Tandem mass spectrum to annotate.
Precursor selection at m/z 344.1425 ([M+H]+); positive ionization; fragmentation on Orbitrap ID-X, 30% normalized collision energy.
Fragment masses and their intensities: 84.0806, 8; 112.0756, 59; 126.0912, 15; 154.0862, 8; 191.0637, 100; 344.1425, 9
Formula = C18H21N3O2S
Groups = amide, benzene ring, piperidine, thiazole
Smiles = n1c(-c2ccccc2C)csc1NC(=O)C1CCN(C(C)=O)CC1
